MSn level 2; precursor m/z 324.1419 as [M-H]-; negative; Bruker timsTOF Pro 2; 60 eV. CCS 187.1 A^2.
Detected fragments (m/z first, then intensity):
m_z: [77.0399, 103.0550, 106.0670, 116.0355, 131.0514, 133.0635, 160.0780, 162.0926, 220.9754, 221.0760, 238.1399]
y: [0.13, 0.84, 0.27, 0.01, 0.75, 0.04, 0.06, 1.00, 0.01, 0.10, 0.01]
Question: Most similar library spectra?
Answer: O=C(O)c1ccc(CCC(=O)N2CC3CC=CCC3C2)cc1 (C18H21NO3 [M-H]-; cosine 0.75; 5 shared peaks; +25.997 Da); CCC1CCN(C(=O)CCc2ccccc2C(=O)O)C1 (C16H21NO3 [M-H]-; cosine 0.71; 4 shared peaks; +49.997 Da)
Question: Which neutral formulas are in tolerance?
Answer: C17H21F2NO3 (+0.7 ppm), C10H21F2N7OS (-1.4 ppm), C7H19F4N7O3 (+1.9 ppm), C13H28NO4PS (+4.6 ppm); 32 CHNOPSFCl formulas within 10 ppm
Question: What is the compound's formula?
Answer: C17H21F2NO3
Question: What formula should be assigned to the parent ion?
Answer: C17H20F2NO3-
Question: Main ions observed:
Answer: 162.0926 C10H12NO-, 103.0550 C8H7-, 77.0399 C6H5-
Question: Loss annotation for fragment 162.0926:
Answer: C7H8F2O2
Question: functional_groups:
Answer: carboxylic acid; amide; benzene ring
Question: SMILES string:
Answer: CN(C(=O)CCc1ccc(C(=O)O)cc1)C1CCC(F)(F)CC1
Question: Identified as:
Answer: 4-{2-[(4,4-difluorocyclohexyl)(methyl)carbamoyl]ethyl}benzoic acid
